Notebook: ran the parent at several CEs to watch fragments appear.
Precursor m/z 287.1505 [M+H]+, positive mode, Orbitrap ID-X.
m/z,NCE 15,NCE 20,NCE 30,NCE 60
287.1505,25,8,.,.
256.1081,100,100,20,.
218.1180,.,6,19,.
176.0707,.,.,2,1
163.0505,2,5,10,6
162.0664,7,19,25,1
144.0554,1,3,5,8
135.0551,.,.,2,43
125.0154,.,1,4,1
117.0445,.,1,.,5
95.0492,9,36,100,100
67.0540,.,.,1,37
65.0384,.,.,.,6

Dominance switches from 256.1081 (C14H14N3O2+) to 95.0492 (C6H7O+) across the collision energy range.
Fragments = 256.1081 C14H14N3O2+; 162.0664 C8H8N3O+; 135.0551 C7H7N2O+; 95.0492 C6H7O+; 67.0540 C5H7+
Formula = C15H18N4O2
Smiles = c12ccc(C(=O)NC3CCCC3C(=O)NC)nc1cc[nH]2
